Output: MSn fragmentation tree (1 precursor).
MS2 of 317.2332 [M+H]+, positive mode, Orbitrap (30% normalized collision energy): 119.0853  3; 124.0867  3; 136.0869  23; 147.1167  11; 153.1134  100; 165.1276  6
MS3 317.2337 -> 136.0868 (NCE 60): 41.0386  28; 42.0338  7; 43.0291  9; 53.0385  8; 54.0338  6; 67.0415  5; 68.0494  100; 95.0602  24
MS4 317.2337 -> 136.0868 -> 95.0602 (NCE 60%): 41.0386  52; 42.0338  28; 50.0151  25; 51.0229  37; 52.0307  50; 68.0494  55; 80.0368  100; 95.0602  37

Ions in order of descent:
C18H29N4O+ -(C11H19NO)-> C7H10N3+ -(C2H3N)-> C5H7N2+
Provide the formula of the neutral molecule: C18H28N4O. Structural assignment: C1C2CC3CC(C2)C(CO)(NCc2nc(C4CC4)nn2C)C1C3.
